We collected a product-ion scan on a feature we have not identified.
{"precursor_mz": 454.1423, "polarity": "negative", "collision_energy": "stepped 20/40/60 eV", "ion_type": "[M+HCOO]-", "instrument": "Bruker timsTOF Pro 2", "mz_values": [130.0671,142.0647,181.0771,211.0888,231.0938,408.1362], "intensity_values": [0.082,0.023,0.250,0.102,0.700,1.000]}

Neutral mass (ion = [M+HCOO]-): 454.1423 - 44.9982 = 409.1441 Da.
Mass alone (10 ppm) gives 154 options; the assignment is C22H20FN3O4, error +0.8 ppm, RDBE 14.
Peak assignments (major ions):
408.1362 C22H19FN3O4-, loss of formic acid from the adduct (CH2O2)
231.0938 C13H12FN2O-, loss of C10H9NO5
181.0771 C12H9N2-, loss of C11H12FNO6
Solution: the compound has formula C22H20FN3O4 and SMILES c1(-n2cc(C3OCCC3C(=O)NCc3ccc4c(c3)OCO4)cn2)ccccc1F.
